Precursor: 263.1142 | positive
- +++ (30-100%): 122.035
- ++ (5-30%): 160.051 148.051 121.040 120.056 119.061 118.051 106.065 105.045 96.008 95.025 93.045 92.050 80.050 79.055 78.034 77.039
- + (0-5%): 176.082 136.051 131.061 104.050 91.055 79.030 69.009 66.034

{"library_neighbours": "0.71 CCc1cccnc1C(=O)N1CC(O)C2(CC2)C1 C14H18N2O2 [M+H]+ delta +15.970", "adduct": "[M+H]+", "formula": "C12H14N4O3", "smiles": "O=C(Nc1cc(C2CCCOC2)[nH]n1)c1ccon1", "instrument": "Bruker timsTOF Pro 2", "collision_energy": "60 eV", "ccs": "159.6"}
